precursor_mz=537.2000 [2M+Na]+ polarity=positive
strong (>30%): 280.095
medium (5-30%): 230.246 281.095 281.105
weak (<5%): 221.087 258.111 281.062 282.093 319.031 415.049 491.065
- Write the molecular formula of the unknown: C15H15NO3
- What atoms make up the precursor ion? C30H30N2NaO6+
- Which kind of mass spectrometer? Bruker timsTOF Pro 2
- CE: 40 eV
- CCS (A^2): 225.5
